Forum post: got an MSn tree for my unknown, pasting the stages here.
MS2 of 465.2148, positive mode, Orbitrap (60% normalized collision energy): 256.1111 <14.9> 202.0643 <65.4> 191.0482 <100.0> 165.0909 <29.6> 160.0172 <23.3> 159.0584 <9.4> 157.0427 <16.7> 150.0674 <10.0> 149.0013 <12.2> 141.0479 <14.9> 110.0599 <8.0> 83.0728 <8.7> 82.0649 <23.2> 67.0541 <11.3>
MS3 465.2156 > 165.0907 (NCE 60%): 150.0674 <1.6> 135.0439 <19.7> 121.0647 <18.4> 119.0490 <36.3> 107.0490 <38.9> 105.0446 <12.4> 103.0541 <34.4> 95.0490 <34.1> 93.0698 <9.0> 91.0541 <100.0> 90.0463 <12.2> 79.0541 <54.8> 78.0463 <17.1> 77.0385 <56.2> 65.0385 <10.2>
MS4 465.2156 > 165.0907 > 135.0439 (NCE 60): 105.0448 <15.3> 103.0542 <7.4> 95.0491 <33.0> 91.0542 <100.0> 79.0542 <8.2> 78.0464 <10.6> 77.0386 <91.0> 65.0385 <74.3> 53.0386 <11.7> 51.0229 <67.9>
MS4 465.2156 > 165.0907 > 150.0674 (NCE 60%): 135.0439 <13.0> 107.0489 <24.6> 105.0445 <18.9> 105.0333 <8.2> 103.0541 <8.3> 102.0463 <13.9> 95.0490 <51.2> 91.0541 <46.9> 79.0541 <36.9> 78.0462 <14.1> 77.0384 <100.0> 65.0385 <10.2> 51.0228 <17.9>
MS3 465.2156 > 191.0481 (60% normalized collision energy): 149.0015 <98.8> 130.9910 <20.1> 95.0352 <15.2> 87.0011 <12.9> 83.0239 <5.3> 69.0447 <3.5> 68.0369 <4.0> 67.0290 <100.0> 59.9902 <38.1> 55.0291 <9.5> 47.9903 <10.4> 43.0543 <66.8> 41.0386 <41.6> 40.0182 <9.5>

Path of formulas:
C22H33N4O5S+ -(C12H20N4O3S)-> C10H13O2+ -(C2H6)-> C8H7O2+
C22H33N4O5S+ -(C12H20N4O3S)-> C10H13O2+ -(CH3)-> C9H10O2+
C22H33N4O5S+ -(C16H22N2O2)-> C6H11N2O3S+
What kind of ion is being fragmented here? [M+H]+
Neutral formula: C22H32N4O5S
Assigned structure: COc1ccc(CCNC(=O)C2CCN(S(=O)(=O)c3cn(C(C)C)cn3)CC2)cc1OC
Any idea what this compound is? N-[2-(3,4-DIMETHOXYPHENYL)ETHYL]-1-{[1-(PROPAN-2-YL)-1H-IMIDAZOL-4-YL]SULFONYL}PIPERIDINE-4-CARBOXAMIDE
